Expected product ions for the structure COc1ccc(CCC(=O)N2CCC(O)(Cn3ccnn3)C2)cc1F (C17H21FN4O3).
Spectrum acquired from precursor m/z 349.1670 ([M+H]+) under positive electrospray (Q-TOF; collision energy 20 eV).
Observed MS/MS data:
169.109,1000 349.168,720 100.076,177 139.057,145 82.066,93 141.103,69
250.124,50 321.161,43 266.119,42 280.136,21
Collision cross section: 173.0
